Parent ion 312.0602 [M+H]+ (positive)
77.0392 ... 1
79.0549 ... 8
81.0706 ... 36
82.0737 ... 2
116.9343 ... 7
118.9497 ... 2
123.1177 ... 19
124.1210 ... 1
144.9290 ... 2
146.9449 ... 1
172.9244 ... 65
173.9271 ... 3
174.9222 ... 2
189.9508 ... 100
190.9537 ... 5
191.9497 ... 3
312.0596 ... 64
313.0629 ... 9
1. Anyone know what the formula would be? C14H18BrNO2
2. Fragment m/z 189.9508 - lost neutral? C9H14
3. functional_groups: amide, furan, aryl bromide
4. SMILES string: CC(NC(=O)c1ccc(Br)o1)C1CC2CCC1C2
5. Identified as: N-(1-{bicyclo[2.2.1]heptan-2-yl}ethyl)-5-bromofuran-2-carboxamide
6. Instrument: Bruker timsTOF Pro 2
7. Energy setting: 20/40/60 eV combined
8. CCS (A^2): 166.9
